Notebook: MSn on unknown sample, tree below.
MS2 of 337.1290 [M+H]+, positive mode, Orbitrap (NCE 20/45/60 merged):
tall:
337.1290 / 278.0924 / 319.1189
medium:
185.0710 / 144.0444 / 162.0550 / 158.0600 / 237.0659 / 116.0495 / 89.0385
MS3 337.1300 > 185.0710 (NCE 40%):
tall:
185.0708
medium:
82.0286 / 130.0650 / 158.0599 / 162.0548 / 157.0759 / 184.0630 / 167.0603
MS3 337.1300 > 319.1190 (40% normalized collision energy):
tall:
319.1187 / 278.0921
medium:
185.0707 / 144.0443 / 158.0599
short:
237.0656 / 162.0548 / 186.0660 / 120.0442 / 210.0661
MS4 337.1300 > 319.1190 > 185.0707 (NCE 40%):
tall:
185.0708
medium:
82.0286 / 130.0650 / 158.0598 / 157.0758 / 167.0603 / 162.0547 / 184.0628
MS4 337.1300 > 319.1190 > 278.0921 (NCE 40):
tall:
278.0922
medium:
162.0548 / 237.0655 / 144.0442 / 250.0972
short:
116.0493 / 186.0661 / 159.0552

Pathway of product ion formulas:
C18H17N4O3+ -(C7H8N2O2)-> C11H9N2O+
C18H17N4O3+ -(H2O)-> C18H15N4O2+ -(C7H6N2O)-> C11H9N2O+
C18H17N4O3+ -(H2O)-> C18H15N4O2+ -(C2H3N)-> C16H12N3O2+
- From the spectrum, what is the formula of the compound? C18H16N4O3
- Structural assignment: Cc1cc(Nc2ccccc2C(=O)O)nc(Nc2cccc(O)c2)n1
